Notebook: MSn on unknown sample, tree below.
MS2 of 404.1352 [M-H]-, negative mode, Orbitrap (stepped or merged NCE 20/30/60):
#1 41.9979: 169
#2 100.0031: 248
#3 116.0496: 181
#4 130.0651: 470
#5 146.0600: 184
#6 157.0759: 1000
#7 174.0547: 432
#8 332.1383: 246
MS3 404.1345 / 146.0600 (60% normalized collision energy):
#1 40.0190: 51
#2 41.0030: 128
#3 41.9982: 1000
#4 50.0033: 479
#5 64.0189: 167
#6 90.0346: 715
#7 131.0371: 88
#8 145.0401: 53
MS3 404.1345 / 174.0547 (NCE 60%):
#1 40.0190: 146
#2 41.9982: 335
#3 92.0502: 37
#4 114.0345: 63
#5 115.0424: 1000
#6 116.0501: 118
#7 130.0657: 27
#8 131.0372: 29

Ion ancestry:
C21H18N5O4-, minus C13H12NO3 gives C8H6N4O-
Neutral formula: C21H19N5O4. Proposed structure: CC(C(=O)NC(Cc1c[nH]c2ccccc12)C(=O)O)n1nnc2ccccc2c1=O.
